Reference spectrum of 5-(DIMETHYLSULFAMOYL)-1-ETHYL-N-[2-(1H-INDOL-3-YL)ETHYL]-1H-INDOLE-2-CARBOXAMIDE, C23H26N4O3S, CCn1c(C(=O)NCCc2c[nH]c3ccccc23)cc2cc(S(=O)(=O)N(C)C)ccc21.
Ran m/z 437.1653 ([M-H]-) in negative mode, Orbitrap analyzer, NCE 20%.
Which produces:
41.998:19 (CNO-),185.071:38,223.054:12 (C10H11N2O2S-),251.085:2 (C12H15N2O2S-),294.091:5 (C13H16N3O3S-),437.165:100 (C23H25N4O3S-)
